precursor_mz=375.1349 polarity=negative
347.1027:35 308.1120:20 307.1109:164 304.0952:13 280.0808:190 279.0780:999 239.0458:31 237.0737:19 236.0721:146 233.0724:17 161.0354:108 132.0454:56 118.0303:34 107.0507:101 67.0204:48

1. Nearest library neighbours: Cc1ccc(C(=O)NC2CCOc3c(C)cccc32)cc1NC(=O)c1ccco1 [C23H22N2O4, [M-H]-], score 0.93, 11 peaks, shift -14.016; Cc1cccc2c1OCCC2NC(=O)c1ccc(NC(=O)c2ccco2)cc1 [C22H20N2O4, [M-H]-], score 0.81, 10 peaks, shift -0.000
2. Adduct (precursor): [M-H]-
3. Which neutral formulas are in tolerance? C22H20N2O4 (-0.3 ppm), C15H25FN4O2S2 (+5.0 ppm), C21H25ClO4 (-5.2 ppm); 109 CHNOPSFCl formulas within 10 ppm
4. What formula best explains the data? C22H20N2O4
5. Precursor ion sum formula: C22H19N2O4-
6. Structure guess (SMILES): Cc1cccc2c1OCCC2NC(=O)c1cccc(NC(=O)c2ccco2)c1
7. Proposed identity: N-(3-{[(4S)-8-methyl-3,4-dihydro-2H-1-benzopyran-4-yl]carbamoyl}phenyl)furan-2-carboxamide
8. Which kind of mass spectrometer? Bruker timsTOF Pro 2
9. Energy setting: 40 eV
10. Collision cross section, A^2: 200.9
